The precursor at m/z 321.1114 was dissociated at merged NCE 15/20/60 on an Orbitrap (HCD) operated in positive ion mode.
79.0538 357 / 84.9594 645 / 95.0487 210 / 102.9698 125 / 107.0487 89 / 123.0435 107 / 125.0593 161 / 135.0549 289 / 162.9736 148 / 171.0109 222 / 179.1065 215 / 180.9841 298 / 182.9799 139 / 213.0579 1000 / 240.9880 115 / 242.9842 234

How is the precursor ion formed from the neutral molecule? [M+NH4]+
exact_mass_neutral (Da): 303.0777
Possible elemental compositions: C12H17NO6S (-0.3 ppm), C10H19F2NO3S2 (+0.4 ppm), C10H17ClF3N3S (-2.7 ppm), C13H18FNO2S2 (+4.2 ppm); 22 CHNOPSFCl formulas within 5 ppm
Which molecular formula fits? C12H17NO6S
Can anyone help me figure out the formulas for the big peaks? 213.0579 C10H13O3S+, 171.0109 C7H7O3S+, 107.0487 C7H7O+, 79.0538 C6H7+
Translate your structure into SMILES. Cc1cc(S(=O)(=O)NOCC(=O)O)ccc1OC(C)C
